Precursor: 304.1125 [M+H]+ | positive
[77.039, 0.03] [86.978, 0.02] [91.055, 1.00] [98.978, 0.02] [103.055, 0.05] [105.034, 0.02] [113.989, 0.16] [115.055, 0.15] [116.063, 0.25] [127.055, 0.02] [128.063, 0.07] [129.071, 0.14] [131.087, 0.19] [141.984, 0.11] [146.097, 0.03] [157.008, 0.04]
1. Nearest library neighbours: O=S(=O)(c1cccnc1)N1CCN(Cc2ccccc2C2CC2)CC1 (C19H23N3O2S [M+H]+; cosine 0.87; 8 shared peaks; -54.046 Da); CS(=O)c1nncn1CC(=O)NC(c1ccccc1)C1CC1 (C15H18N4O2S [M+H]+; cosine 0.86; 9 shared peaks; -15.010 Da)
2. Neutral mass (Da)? 303.1041
3. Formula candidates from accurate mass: C12H15F6NO (-1.8 ppm), C15H17N3O2S (+3.5 ppm), C12H21ClF3NS (+5.6 ppm); 47 CHNOPSFCl formulas within 10 ppm
4. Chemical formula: C15H17N3O2S
5. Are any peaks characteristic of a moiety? 91.055 = benzyl/tropylium, 77.039 = phenyl
6. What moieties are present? methoxy, urea, benzene ring, pyrrolidine, thiazole
7. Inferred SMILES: COc1cnc(NC(=O)N2CCC(c3ccccc3)C2)s1
8. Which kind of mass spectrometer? Bruker timsTOF Pro 2
9. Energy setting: 60 eV
